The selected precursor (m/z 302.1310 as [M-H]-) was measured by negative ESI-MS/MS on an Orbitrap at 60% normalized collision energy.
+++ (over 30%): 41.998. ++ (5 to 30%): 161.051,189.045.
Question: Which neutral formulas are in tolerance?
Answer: C16H18FN3O2 (-0.1 ppm), C8H22FN5O4S (+2.1 ppm), C11H19ClFN7 (+2.7 ppm), C9H15F2N9O (+5.0 ppm); 15 CHNOPSFCl formulas within 5 ppm
Question: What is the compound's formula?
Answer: C16H18FN3O2
Question: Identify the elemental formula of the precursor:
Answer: C16H17FN3O2-
Question: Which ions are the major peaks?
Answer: 41.998 CNO-
Question: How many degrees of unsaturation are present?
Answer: 9
Question: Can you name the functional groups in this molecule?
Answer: amide, benzene ring, pyrimidine, aryl fluoride
Question: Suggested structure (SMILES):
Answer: C(C(=O)NCC(C)C)n1cnc(-c2ccc(F)cc2)cc1=O
